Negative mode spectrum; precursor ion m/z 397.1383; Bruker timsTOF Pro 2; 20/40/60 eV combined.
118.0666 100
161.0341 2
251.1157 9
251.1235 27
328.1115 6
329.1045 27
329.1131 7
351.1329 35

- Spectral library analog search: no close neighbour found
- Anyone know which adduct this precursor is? [M+HCOO]-
- Candidate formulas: C18H19F3N2O2 (+0.7 ppm), C9H22F2N4O8 (-1.3 ppm), C14H21N6O3P (-3.3 ppm), C12H24N4O6S (-4.4 ppm), C10H18F2N8O4 (-5.1 ppm); 73 CHNOPSFCl formulas within 10 ppm
- Predicted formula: C18H19F3N2O2
- Which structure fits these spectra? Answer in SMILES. O=C(NCc1ccccc1)NCc1ccc(COCC(F)(F)F)cc1
